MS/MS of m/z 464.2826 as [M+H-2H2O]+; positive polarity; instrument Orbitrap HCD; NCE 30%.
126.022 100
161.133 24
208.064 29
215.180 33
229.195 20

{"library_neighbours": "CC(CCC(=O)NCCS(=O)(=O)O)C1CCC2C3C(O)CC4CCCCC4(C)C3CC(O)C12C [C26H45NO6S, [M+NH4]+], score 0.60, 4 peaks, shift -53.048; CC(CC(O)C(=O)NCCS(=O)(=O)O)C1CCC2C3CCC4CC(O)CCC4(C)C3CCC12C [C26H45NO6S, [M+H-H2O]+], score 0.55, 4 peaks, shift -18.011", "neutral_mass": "499.2968", "formula": "C26H45NO6S", "fragments": "215.180 C16H23+; 208.064 C7H14NO4S+; 126.022 C2H8NO3S+", "class": "Steroids and steroid derivatives / Bile acids, alcohols and derivatives", "np_class": "Terpenoids; Steroids", "smiles": "CC(CCC(=O)NCCS(=O)(=O)O)C1CCC2C3CCC4CC(O)CCC4(C)C3CC(O)C12C", "name": "Taurodeoxycholic acid", "reported_from": "Homo sapiens"}
